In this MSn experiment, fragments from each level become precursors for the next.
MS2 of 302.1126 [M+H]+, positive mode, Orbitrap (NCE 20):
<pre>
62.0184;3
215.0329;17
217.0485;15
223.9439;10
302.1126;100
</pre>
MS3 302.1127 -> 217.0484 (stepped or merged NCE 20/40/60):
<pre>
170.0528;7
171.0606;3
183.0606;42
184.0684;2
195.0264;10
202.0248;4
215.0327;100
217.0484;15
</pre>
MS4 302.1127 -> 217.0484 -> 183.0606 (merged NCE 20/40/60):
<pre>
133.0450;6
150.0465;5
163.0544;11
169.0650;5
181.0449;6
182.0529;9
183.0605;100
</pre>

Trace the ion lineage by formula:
C16H17FN3S+ -(C3H7N3)-> C13H10FS+ -(H2S)-> C13H8F+
{"formula": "C16H16FN3S", "smiles": "Fc1ccc(Sc2ccccc2CNC2=NCCN2)cc1"}
